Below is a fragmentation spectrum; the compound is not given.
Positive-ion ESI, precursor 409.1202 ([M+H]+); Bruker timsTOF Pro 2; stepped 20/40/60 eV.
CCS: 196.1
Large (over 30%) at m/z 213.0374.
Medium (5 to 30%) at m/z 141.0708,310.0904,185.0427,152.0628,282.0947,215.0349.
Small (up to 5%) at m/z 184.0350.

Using [M+H]+, the arithmetic 409.1202 - 1.0073 gives 408.1129 Da for M.
Searched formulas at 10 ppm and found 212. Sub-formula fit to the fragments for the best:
C19H18F2N2O6 -0.9 ppm, 100%
C15H14F6N6O -1.0 ppm, 100%
C18H13F5N6 +1.8 ppm, 100%
C20H19F3N2O2S +2.4 ppm, 100%
The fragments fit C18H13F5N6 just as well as C20H19F3N2O2S, but the true formula is C20H19F3N2O2S (+2.4 ppm, RDBE 11).
Peak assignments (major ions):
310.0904 C18H16NO2S+, loss of C2H4F3N
282.0947 C17H16NOS+, loss of C3H4F3NO
213.0374 C13H9OS+, loss of C7H11F3N2O
Give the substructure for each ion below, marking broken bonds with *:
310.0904 *C(=O)C1CCCN1C(=O)c1cc2c(s1)-c1ccccc1CC2
282.0947 *C1CCCN1C(=O)c1cc2c(s1)-c1ccccc1CC2
213.0374 *C(=O)c1cc2c(s1)-c1ccccc1CC2
The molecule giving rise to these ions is O=C(NCC(F)(F)F)C1CCCN1C(=O)c1cc2c(s1)-c1ccccc1CC2 (C20H19F3N2O2S).
